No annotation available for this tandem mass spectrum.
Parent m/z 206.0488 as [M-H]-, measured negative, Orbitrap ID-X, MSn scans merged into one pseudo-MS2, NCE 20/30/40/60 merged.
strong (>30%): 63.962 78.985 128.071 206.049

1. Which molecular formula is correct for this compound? C7H13NO4S
2. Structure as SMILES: CS(=O)(=O)N1CCCCC1C(=O)O
